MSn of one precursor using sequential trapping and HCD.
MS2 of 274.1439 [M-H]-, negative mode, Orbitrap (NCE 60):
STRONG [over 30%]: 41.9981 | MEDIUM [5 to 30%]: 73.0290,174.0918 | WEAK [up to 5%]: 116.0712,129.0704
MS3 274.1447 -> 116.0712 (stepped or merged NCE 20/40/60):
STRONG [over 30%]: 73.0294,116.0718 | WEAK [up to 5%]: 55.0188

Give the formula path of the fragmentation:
C16H20NO3- -(C11H10O)-> C5H10NO2-
{"formula": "C16H21NO3", "smiles": "N(C(=O)C1CCc2ccccc2C1)C(C)C(C)C(=O)O"}
